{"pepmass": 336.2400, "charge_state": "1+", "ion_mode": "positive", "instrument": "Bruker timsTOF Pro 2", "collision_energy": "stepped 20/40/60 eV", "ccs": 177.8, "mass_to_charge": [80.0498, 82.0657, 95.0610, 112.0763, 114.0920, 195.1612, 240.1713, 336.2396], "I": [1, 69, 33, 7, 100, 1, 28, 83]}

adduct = [M+H]+
formula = C17H29N5O2
smiles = COC1CC(C(=O)N2CCCN(Cc3cnn(C)c3)CC2)N(C)C1
name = 1-[(2S,4S)-4-methoxy-1-methylpyrrolidine-2-carbonyl]-4-[(1-methyl-1H-pyrazol-4-yl)methyl]-1,4-diazepane
